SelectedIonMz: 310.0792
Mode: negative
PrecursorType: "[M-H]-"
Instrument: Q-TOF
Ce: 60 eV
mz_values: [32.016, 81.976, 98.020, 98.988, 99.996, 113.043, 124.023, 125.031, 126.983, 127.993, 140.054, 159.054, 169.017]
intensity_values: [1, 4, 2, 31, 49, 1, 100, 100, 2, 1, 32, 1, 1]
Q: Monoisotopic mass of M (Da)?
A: 311.0859
Q: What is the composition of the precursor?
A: C14H17ClN3OS-
Q: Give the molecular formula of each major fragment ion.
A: 125.031 C6H7NS-, 124.023 C6H6NS-, 99.996 C4H3ClN-
Q: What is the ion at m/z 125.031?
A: C6H7NS-
Q: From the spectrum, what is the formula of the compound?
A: C14H18ClN3OS
Q: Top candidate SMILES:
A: CC(NC(=O)c1cc(Cl)c[nH]1)c1nc(C(C)(C)C)cs1
